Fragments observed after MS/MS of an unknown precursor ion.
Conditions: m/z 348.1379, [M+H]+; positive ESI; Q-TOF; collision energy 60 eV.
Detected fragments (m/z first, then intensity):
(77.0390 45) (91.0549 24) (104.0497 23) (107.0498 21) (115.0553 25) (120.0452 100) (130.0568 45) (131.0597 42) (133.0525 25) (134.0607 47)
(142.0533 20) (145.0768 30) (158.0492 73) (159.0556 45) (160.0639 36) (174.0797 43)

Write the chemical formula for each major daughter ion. 174.0797 C10H10N2O+; 159.0556 C9H7N2O+; 77.0390 C6H5+. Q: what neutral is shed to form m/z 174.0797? C7H12NO2S. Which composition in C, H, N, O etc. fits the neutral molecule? C17H21N3O3S. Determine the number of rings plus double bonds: 9. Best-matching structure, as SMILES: COc1ccccc1-n1cc(S(=O)(=O)N2CCC3(CCC3)C2)cn1.
